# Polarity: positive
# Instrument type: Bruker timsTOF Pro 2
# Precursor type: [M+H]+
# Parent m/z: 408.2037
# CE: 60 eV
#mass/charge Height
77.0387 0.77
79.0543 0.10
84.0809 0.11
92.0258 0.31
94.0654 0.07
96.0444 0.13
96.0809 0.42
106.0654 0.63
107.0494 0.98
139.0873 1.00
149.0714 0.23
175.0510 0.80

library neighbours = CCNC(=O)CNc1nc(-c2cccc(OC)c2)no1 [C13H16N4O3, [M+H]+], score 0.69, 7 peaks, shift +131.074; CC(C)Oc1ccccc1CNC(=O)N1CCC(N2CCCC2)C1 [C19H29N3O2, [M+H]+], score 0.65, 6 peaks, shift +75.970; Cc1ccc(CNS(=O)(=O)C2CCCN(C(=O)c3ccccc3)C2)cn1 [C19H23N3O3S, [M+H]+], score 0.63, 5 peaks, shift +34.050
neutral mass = 407.1957
candidate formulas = C21H33Cl2F2N (+1.5 ppm), C22H25N5O3 (+1.7 ppm), C14H32ClF2N5O2S (+7.6 ppm), C19H27ClFN7 (-8.9 ppm), C16H30FN5O4S (-9.4 ppm); 86 CHNOPSFCl formulas within 10 ppm
formula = C22H25N5O3
fragments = 175.0510 C9H7N2O2+; 139.0873 C7H11N2O+; 107.0494 C7H7O+
rdbe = 13
smiles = o1nc(-c2cccc(OC)c2)nc1NC1CCN(CC(=O)Nc2ccccc2)CC1
